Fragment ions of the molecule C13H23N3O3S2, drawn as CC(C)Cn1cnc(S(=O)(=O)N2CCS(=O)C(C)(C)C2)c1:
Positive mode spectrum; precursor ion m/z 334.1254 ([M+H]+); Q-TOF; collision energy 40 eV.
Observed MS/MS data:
strong (>30%): 84.082 [C5H10N+] 171.059 [C7H11N2OS+] 187.054 [C7H11N2O2S+]
medium (5-30%): 114.997 [C3H3N2OS+] 138.116 147.072 [C6H13NOS+] 177.139 194.165 205.064 216.081 [C8H14N3O2S+] 258.128 [C11H20N3O2S+] 279.071 [C9H17N3O3S2+]
